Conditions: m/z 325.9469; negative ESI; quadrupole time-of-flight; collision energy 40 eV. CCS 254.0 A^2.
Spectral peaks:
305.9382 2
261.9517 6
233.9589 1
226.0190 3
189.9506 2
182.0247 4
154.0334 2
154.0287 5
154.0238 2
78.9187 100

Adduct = [M-H]-
Formula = C12H7BrFNO4
Diagnostic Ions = 78.9187 = bromide
Rdbe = 9
Groups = carboxylic acid, amide, benzene ring, furan, aryl fluoride, aryl bromide
Name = 3-(5-bromofuran-3-amido)-4-fluorobenzoic acid
Smiles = c1cc(F)c(NC(=O)c2coc(Br)c2)cc1C(=O)O
